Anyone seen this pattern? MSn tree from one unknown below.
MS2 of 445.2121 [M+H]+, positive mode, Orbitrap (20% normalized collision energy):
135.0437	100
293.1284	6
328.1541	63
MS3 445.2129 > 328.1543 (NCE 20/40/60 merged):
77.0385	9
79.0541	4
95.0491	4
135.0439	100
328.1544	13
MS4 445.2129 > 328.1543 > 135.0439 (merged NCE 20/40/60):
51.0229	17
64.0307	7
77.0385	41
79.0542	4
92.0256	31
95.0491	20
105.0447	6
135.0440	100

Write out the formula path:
C27H29N2O4+ -(C8H7N)-> C19H22NO4+ -(C11H15NO2)-> C8H7O2+
{"formula": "C27H28N2O4", "smiles": "CCOc1ccc(C(CNC(=O)c2ccccc2OC)c2c[nH]c3ccccc23)cc1OC"}
